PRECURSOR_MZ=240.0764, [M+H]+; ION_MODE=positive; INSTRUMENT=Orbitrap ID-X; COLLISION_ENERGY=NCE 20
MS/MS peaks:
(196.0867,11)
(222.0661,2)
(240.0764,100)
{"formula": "C13H9N3O2", "smiles": "O=C(O)c1cccnc1-n1cnc2ccccc21"}
